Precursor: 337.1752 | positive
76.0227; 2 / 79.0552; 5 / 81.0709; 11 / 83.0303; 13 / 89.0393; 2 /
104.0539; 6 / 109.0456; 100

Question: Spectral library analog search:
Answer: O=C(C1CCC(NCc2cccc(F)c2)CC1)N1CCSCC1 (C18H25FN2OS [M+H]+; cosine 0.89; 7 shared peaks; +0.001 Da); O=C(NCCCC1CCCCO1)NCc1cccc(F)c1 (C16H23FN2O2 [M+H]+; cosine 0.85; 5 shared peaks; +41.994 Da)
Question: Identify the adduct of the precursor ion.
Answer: [M+H]+
Question: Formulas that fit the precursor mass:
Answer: C13H20F4N6 (-1.9 ppm), C18H25FN2OS (+2.3 ppm), C10H24N8O3S (-3.8 ppm), C13H20N8O3 (+6.2 ppm), C16H29ClO5 (-7.2 ppm); 40 CHNOPSFCl formulas within 10 ppm
Question: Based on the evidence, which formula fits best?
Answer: C18H25FN2OS
Question: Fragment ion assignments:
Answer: 109.0456 C7H6F+; 104.0539 C4H10NS+; 81.0709 C6H9+
Question: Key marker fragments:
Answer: 109.0456 = fluorobenzyl
Question: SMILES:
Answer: O=C(C1CCC(NCc2ccc(F)cc2)CC1)N1CCSCC1
Question: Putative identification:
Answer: N-[(4-fluorophenyl)methyl]-4-(thiomorpholine-4-carbonyl)cyclohexan-1-amine
Question: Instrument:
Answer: Bruker timsTOF Pro 2
Question: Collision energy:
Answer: 60 eV
Question: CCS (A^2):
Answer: 183.1
